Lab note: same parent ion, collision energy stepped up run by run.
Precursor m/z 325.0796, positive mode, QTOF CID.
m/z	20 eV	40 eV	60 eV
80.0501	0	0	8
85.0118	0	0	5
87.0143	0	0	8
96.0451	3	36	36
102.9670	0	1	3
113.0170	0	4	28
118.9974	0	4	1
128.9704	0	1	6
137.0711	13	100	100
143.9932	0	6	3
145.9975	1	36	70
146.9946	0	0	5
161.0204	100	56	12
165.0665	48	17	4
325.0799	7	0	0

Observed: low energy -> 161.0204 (C5H9N2S2+) base peak; high energy -> 137.0711 (C7H9N2O+) base peak.
{"adduct": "[M+H]+", "fragments": "165.0665 C8H9N2O2+, 161.0204 C5H9N2S2+, 145.9975 C4H6N2S2+, 137.0711 C7H9N2O+, 113.0170 C4H5N2S+", "formula": "C13H16N4O2S2", "smiles": "CSc1sc(NC(=O)Cc2c(C)nc(C)[nH]c2=O)nc1C"}
